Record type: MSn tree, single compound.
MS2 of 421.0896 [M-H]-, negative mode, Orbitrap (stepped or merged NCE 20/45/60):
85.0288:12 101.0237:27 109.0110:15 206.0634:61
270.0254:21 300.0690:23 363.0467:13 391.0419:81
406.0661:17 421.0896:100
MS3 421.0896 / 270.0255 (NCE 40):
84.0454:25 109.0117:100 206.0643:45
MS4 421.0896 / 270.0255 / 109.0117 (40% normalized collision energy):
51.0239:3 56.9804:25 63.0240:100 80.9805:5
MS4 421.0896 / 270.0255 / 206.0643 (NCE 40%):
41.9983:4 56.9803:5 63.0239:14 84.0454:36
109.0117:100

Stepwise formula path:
C19H21N2O5S2-, minus C8H9NO2 gives C11H12NO3S2-, minus C5H7NO3S gives C6H5S-
C19H21N2O5S2-, minus C8H9NO2 gives C11H12NO3S2-, minus O2S gives C11H12NOS-
{"formula": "C19H22N2O5S2", "smiles": "COc1ccc(NS(=O)(=O)c2cc3c(s2)CCN(C(=O)C2CC2)C3)cc1OC", "name": "5-CYCLOPROPANECARBONYL-N-(3,4-DIMETHOXYPHENYL)-4H,5H,6H,7H-THIENO[3,2-C]PYRIDINE-2-SULFONAMIDE"}
